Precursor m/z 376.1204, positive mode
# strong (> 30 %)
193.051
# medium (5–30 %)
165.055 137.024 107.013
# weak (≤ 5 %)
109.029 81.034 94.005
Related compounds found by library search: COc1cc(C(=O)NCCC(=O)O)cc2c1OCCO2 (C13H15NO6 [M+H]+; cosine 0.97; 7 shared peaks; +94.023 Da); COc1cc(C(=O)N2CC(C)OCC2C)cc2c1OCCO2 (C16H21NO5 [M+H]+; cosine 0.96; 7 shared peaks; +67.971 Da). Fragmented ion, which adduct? [M+H]+. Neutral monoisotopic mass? 375.1118. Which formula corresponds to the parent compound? C19H18FNO6. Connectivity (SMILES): COc1cc(C(=O)NC(Cc2ccc(F)cc2)C(=O)O)cc2c1OCCO2. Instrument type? Bruker timsTOF Pro 2. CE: stepped 20/40/60 eV.
